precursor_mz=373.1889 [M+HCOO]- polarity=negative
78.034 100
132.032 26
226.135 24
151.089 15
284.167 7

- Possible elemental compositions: C18H24N4O2 (+2.3 ppm), C13H24F4N4O (+6.3 ppm), C15H28N4O2S (-7.9 ppm); 30 CHNOPSFCl formulas within 10 ppm
- Molecular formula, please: C18H24N4O2
- functional_groups: amide; pyridine; pyrazole
- Translate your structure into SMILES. CCn1cc(C(=O)NC(C)c2cccnc2)c(C2CCOCC2)n1
- Which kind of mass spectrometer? Bruker timsTOF Pro 2
- CE: 60 eV
- Collision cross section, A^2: 198.1
